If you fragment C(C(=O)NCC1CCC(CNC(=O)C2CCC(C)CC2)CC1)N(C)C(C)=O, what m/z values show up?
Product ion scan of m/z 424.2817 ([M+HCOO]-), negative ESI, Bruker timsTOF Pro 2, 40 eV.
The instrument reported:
m/z (Th):
113.0346 336.2641 336.2716 378.2719
Int.:
5 100 17 3
ann:
[C4H5N2O2-] [C19H34N3O2-] - -
Collision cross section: 215.3
